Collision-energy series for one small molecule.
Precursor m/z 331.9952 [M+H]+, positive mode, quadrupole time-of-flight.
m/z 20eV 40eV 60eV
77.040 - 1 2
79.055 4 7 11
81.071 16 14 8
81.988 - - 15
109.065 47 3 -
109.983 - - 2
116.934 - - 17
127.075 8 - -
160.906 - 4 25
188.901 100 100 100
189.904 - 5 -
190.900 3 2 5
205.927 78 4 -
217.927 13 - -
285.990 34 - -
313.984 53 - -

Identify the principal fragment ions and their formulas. 313.984 C12H13BrNO2S+, 285.990 C11H13BrNOS+, 217.927 C6H5BrNOS+, 205.927 C5H5BrNOS+, 188.901 C5H2BrOS+, 160.906 C4H2BrS+, 109.065 C7H9O+, 81.988 C4H2S+. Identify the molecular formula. C12H14BrNO3S. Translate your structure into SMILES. O=C(NCC(CC1CC1)C(=O)O)c1cc(Br)cs1.
